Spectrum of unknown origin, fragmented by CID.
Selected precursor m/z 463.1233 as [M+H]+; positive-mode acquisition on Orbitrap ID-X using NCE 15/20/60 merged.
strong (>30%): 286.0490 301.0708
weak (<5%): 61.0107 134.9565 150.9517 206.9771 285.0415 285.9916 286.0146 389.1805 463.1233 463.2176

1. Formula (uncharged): C22H22O11
2. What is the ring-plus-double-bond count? 12
3. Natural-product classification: Shikimates and Phenylpropanoids / Isoflavonoids
4. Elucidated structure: COc1c(OC2OC(CO)C(O)C(O)C2O)cc2occ(-c3ccc(O)cc3)c(=O)c2c1O
5. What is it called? Tectoridin
6. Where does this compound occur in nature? Iris domestica, Iris tectorum, Pueraria montana and others
